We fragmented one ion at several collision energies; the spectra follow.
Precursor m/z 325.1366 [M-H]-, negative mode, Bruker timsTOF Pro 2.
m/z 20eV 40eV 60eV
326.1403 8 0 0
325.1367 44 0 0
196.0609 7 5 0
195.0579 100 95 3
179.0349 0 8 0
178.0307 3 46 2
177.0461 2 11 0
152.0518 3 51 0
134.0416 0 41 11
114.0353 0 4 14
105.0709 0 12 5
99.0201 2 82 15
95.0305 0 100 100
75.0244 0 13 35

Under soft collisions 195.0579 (C9H8FN2O2-) leads; under hard collisions 95.0305 (C6H4F-) leads.
{"fragments": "195.0579 C9H8FN2O2-, 178.0307 C9H5FNO2-, 152.0518 C8H7FNO-, 134.0416 C8H5FN-, 114.0353 C8H4N-, 105.0709 C8H9-, 99.0201 C3H3N2O2-, 95.0305 C6H4F-", "formula": "C19H19FN2O2", "name": "2-[(3-fluorophenyl)formamido]-N-(2-methyl-2,3-dihydro-1H-inden-2-yl)acetamide", "smiles": "CC1(NC(=O)CNC(=O)c2cccc(F)c2)Cc2ccccc2C1"}
